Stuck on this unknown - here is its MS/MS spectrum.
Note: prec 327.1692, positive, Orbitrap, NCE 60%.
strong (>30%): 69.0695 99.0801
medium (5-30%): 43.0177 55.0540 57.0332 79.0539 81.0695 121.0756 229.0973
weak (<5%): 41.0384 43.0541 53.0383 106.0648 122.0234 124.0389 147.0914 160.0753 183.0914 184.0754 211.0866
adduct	[M+H]+
neutral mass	326.1630
precursor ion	C19H23N2O3+
fragments	99.0801 C6H11O+, 81.0695 C6H9+, 69.0695 C5H9+, 57.0332 C3H5O+, 43.0177 C2H3O+
formula	C19H22N2O3
rdbe	10
groups	amide, benzene ring, pyridine
smiles	CN(C(=O)c1ccc(OCC2CCOCC2)nc1)c1ccccc1
